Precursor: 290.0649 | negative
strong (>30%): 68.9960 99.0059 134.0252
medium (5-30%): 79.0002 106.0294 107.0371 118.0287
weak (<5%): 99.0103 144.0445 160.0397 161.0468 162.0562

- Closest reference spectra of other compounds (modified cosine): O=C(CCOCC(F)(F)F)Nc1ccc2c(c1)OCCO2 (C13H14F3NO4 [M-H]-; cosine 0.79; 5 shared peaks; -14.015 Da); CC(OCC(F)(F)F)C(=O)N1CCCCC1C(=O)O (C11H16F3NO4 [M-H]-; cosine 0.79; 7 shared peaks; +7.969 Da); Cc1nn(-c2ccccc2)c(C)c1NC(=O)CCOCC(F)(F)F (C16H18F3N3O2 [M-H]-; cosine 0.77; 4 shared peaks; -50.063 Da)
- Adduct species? [M-H]-
- Best-fit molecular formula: C12H12F3NO4
- Major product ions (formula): 134.0252 C7H4NO2-, 118.0287 C7H4NO-, 99.0059 C2H2F3O-, 79.0002 C2HF2O-, 68.9960 CF3-
- Structural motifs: amide; benzene ring; trifluoromethyl
- Suggested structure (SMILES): O=C(CCOCC(F)(F)F)Nc1ccc2c(c1)OCO2
- MS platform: Bruker timsTOF Pro 2
- CE: 40 eV
- CCS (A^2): 162.0
